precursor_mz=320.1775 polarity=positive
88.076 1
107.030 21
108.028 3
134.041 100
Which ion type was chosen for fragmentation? [M+H]+
Elemental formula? C17H22FN3O2
RDBE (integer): 8
Structure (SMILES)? CC(C)C(NCc1cc(C#N)ccc1F)C(=O)N1CCOCC1
Instrument: Bruker timsTOF Pro 2
Energy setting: 60 eV
CCS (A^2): 178.1
